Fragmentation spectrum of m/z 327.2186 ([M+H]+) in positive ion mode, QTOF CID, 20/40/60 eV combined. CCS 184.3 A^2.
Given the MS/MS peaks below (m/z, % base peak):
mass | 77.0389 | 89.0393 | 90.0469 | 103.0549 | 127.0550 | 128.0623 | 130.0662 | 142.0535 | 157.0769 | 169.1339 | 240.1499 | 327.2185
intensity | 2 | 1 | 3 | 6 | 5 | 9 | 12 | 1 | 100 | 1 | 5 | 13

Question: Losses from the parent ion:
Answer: C4H9NO (morpholine) to 240.1499
Question: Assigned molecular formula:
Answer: C19H26N4O
Question: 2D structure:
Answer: C1CN(C2CCN(Cc3ccc(-n4cccn4)cc3)C2C)CCO1
Question: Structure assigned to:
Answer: 4-[(2R,3R)-2-methyl-1-{[4-(1H-pyrazol-1-yl)phenyl]methyl}pyrrolidin-3-yl]morpholine
